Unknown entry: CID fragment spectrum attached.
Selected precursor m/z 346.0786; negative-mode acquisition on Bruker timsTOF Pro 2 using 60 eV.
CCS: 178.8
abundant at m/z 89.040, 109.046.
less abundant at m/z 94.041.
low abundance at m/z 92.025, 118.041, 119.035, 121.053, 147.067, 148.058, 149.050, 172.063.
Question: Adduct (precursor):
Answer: [M-H]-
Question: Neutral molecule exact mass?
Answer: 347.0852
Question: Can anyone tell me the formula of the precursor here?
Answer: C15H13FN5O2S-
Question: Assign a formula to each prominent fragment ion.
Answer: 172.063 C8H6N5-; 109.046 C7H6F-; 94.041 C4H4N3-; 92.025 C4H2N3-; 89.040 C7H5-
Question: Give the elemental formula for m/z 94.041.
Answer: C4H4N3-
Question: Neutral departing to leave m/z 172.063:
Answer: C7H7FO2S
Question: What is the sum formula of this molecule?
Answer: C15H14FN5O2S
Question: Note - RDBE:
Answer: 11
Question: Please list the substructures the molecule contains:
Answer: sulfonamide, benzene ring, pyrazole, pyrimidine, aryl fluoride
Question: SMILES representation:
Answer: Cc1cc(NS(=O)(=O)c2c(C)cccc2F)n(-c2ncccn2)n1
